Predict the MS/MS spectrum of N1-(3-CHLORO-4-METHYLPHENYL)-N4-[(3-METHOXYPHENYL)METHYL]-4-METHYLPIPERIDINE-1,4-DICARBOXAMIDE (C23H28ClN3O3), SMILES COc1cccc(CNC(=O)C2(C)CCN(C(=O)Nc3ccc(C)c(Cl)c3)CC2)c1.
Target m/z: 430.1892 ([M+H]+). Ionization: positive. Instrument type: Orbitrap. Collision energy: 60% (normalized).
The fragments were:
56.049(18) C3H6N+
98.096(100) C6H12N+
121.065(8) C8H9O+
126.091(35) C7H12NO+
164.070(7) C9H10NO2+
277.061(20)
279.076(13)
